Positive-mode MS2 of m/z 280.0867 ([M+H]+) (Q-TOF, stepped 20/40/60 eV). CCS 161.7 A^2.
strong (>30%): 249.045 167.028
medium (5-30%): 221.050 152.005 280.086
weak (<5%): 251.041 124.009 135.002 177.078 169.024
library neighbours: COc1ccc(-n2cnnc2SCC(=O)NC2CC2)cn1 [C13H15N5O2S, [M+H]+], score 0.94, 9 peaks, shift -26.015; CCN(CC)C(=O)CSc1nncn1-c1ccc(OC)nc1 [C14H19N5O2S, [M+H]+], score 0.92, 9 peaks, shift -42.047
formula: C11H13N5O2S
groups: amide; methoxy; thioether; pyridine
smiles: CNC(=O)CSc1nncn1-c1ccc(OC)nc1
name: 2-{[4-(6-methoxypyridin-3-yl)-4H-1,2,4-triazol-3-yl]sulfanyl}-N-methylacetamide
